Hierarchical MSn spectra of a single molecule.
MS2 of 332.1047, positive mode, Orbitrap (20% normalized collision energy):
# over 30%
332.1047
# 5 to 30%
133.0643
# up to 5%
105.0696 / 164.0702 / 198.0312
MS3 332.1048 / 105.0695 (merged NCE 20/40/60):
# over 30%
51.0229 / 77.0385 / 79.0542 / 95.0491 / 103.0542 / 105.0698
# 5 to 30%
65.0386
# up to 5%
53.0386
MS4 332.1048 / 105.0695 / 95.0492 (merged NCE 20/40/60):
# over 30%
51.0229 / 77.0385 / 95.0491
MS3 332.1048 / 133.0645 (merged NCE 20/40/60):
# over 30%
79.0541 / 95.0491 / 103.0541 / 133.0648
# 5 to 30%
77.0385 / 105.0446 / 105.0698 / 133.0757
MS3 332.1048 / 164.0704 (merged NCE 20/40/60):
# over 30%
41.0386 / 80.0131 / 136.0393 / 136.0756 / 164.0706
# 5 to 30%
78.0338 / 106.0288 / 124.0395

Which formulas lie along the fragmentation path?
C18H19ClNO3+, minus C10H10ClNO3 gives C8H9+
C18H19ClNO3+, minus C9H10ClNO2 gives C9H9O+
C18H19ClNO3+, minus C9H9ClO gives C9H10NO2+
1. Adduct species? [M+H]+
2. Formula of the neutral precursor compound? C18H18ClNO3
3. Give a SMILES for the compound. N(C(=O)c1ccc(CC)cc1)c1cc2c(cc1Cl)OCCCO2
